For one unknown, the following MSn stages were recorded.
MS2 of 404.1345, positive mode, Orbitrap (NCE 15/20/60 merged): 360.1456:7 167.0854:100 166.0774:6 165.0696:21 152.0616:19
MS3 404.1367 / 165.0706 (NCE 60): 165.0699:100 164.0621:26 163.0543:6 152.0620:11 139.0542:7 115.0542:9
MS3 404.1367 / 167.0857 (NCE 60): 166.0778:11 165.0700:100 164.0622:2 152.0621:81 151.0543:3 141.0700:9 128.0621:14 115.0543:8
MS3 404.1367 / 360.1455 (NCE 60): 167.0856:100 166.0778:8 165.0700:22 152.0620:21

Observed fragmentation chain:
C21H18N5O4+, minus C8H9N5O4 gives C13H9+
C21H18N5O4+, minus C8H7N5O4 gives C13H11+
C21H18N5O4+, minus CO2 gives C20H18N5O2+
adduct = [M+H]+
formula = C21H17N5O4
smiles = O=C(O)Cn1cnc2c(NC(=O)OC(c3ccccc3)c3ccccc3)ncnc21
